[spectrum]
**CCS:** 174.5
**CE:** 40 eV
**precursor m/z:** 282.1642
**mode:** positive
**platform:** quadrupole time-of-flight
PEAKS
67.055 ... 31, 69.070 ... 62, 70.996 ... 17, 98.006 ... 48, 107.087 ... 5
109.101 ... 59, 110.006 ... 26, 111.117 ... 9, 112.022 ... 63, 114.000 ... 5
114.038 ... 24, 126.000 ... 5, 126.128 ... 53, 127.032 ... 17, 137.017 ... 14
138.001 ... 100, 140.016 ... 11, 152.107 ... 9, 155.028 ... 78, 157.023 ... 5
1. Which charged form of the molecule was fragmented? [M+H]+
2. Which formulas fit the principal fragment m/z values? 155.028 C6H7N2OS+, 138.001 C6H4NOS+, 112.022 C5H6NS+
3. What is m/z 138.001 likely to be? C6H4NOS+
4. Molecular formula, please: C14H23N3OS
5. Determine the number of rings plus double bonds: 5
6. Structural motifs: amide, primary amine, thiazole
7. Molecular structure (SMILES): CCC1CCC(NC(=O)Cc2csc(CN)n2)CC1
8. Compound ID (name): 2-[2-(aminomethyl)-1,3-thiazol-4-yl]-N-(4-ethylcyclohexyl)acetamide
